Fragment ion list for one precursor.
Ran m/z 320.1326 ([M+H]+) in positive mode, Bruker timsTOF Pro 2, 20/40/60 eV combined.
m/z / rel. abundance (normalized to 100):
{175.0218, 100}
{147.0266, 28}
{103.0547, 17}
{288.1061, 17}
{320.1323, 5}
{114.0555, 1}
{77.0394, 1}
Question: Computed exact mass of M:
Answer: 319.1242
Question: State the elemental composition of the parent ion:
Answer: C17H22NO3S+
Question: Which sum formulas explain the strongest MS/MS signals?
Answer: 288.1061 C16H18NO2S+, 175.0218 C10H7OS+, 147.0266 C9H7S+
Question: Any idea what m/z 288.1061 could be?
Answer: C16H18NO2S+
Question: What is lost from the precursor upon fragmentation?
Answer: CH4O (methanol) to 288.1061
Question: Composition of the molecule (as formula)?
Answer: C17H21NO3S
Question: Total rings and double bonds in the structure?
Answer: 8
Question: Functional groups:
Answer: amide; methoxy; benzene ring; morpholine; thiophene
Question: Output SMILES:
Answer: COCCC1COCCN1C(=O)c1cc2cc(C)ccc2s1
Question: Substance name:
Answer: 3-(2-methoxyethyl)-4-(5-methyl-1-benzothiophene-2-carbonyl)morpholine
